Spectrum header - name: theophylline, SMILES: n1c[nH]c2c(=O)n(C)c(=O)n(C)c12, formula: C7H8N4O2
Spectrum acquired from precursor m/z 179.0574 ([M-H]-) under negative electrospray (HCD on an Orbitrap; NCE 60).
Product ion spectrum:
mz_array = [44.998, 65.998, 79.017, 94.041, 122.036, 135.007, 135.031, 164.033]
intensity_array = [58, 87, 100, 87, 89, 60, 56, 59]
